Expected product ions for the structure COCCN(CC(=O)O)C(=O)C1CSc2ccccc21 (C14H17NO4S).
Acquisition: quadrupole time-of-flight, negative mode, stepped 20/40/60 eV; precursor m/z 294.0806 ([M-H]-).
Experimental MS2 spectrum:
(132.0669 999)
(133.0121 58)
(135.0273 61)
(149.0070 32)
(163.0233 111)
(218.0642 46)
(250.0910 195)
(294.0813 51)
Ion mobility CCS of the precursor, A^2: 170.3
